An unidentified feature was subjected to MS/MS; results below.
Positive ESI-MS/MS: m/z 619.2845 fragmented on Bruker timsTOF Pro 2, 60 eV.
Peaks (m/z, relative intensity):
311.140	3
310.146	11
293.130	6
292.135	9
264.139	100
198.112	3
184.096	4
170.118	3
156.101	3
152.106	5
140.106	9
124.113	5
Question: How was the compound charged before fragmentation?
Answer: [2M+H]+
Question: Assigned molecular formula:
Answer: C16H20FNO4
Question: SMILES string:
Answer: O=C(O)CC1CCCN(C(=O)COc2cccc(F)c2)CC1
